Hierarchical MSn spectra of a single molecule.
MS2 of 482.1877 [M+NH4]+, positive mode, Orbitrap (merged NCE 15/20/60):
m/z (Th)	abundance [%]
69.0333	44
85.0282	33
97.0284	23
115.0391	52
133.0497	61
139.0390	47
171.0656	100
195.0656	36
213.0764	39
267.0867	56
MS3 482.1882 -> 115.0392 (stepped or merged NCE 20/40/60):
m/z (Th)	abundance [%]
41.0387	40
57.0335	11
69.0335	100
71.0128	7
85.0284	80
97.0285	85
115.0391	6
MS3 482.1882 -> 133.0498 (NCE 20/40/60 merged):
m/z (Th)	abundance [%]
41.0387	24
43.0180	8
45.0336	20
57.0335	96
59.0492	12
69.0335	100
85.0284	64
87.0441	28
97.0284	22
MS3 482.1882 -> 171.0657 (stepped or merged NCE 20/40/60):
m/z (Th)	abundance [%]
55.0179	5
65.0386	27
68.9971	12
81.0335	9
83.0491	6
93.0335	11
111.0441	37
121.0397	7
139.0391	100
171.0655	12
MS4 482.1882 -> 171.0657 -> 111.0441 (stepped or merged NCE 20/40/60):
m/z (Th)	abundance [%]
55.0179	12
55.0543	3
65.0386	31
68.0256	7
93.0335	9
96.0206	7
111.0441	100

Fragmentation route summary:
C19H32NO13+ -(C14H25NO10)-> C5H7O3+
C19H32NO13+ -(C14H23NO9)-> C5H9O4+
C19H32NO13+ -(C11H21NO9)-> C8H11O4+ -(C2H4O2)-> C6H7O2+
1. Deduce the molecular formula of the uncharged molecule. C19H28O13
2. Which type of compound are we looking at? Organic oxygen compounds > Organooxygen compounds > Carbohydrates and carbohydrate conjugates
3. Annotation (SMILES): C1(Oc2cc(OC)c(O)c(OC)c2)OC(COC2OCC(O)(CO)C2O)C(O)C(O)C1O
